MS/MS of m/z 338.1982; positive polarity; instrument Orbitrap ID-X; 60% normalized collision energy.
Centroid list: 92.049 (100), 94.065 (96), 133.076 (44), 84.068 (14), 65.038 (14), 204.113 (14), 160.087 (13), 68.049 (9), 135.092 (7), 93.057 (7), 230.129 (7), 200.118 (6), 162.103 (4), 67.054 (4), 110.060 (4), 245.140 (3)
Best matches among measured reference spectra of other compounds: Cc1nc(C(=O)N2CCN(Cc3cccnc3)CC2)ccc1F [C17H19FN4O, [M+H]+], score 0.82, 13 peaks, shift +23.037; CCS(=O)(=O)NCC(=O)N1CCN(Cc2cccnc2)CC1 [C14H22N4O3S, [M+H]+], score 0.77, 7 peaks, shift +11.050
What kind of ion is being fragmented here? [M+H]+
Possible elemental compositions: C11H25ClFN9 (+1.1 ppm), C19H23N5O (+2.0 ppm), C18H28ClN3O (-3.5 ppm); 12 CHNOPSFCl formulas within 5 ppm
Determine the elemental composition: C19H23N5O
Structural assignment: Cc1cc(C(=O)N2CCN(Cc3cccnc3)CC2)nc(C2CC2)n1
